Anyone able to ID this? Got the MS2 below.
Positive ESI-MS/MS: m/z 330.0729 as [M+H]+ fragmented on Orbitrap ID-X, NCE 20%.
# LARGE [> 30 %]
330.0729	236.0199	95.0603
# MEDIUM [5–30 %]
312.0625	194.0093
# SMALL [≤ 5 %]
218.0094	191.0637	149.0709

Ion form [M+H]+; neutral M computed as 330.0729 - 1.0073 = 329.0656.
Within 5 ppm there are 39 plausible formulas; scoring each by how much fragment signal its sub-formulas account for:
C16H15N3OS2 -0.1 ppm, 100%
C12H12FN3O7 -0.9 ppm, 96%
C9H12F4N5O2P -2.6 ppm, 100%
Tied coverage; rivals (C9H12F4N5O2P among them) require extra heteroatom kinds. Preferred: C16H15N3OS2, -0.1 ppm, RDBE 11.
So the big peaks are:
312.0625 C16H14N3S2+, loss of water (H2O)
236.0199 C11H10NOS2+, loss of C5H6N2
194.0093 C9H8NS2+, loss of C7H8N2O
95.0603 C5H7N2+, loss of C11H9NOS2
Annotated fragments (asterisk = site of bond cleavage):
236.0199 *C(=O)CCc1sc(C)nc1-c1cccs1
194.0093 *Cc1sc(C)nc1-c1cccs1
95.0603 *Nc1ccccn1
We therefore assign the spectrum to Cc1nc(-c2cccs2)c(CCC(=O)Nc2ccccn2)s1, a compound of formula C16H15N3OS2.
